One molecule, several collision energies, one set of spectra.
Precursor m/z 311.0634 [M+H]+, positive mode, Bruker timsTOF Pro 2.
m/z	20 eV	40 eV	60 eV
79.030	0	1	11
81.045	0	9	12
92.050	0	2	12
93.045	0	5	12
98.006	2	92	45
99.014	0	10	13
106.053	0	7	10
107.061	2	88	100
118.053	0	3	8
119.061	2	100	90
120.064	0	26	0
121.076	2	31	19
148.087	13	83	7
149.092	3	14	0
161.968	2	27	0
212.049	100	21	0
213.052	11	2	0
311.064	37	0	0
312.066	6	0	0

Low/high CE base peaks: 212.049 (C8H10N3O2S+) / 107.061 (C6H7N2+).
1. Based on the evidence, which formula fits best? C12H14N4O2S2
2. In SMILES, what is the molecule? Cc1ncc(S(=O)(=O)N2CCC(c3cnccn3)C2)s1
